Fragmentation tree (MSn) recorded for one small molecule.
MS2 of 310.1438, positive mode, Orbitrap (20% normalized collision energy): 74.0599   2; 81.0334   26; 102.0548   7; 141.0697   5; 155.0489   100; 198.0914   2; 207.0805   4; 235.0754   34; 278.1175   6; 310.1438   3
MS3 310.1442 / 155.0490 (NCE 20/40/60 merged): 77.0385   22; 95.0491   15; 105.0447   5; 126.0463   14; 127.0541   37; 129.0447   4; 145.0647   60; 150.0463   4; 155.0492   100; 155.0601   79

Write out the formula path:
C19H20NO3+, minus C8H13NO2 gives C11H7O+
- Which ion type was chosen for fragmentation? [M+H]+
- Deduce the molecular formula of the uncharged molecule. C19H19NO3
- Identify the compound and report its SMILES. COCCN(Cc1ccoc1)C(=O)c1cccc2ccccc12
